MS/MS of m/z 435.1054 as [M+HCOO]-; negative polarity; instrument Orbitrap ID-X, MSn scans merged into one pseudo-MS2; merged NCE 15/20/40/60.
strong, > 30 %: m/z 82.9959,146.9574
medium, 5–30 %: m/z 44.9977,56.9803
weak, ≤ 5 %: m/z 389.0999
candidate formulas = C19H22N2O3S2 (0.0 ppm), C16H23O9P (-2.0 ppm), C13H23N6O2PS2 (+2.7 ppm); 86 CHNOPSFCl formulas within 5 ppm
formula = C19H22N2O3S2
neutral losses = CH2O2 (formic acid from the adduct) to 389.0999
smiles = C1CCC(C(=O)Nc2ccc3c(c2)CCCN3S(=O)(=O)c2cccs2)C1
